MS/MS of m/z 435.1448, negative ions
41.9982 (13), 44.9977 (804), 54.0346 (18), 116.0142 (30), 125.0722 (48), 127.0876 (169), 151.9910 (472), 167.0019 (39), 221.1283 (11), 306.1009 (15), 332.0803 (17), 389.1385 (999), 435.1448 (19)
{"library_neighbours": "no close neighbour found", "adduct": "[M+HCOO]-", "candidate_formulas": "C13H27FN2O8S (-1.6 ppm), C19H23ClN4O3 (+1.9 ppm), C15H21F3N6OS (+4.2 ppm); 64 CHNOPSFCl formulas within 5 ppm", "formula": "C19H23ClN4O3", "fragments": "389.1385 C19H22ClN4O3-, 151.9910 C7H3ClNO-, 127.0876 C6H11N2O-", "neutral_losses": "CH2O2 (formic acid from the adduct) to 389.1385", "smiles": "CN(CC(=O)NC1CC1)C(=O)C1CCN(c2noc3ccc(Cl)cc23)CC1", "instrument": "Orbitrap ID-X", "collision_energy": "merged NCE 15/20/60"}
